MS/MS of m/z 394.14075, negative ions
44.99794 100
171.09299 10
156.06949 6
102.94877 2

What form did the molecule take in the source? [M+HCOO]-. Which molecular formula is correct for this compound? C20H19N3O3. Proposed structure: Cn1nccc1-c1ccc(CCNC(=O)c2ccc3c(c2)OCO3)cc1. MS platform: Orbitrap ID-X. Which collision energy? 60% (normalized).
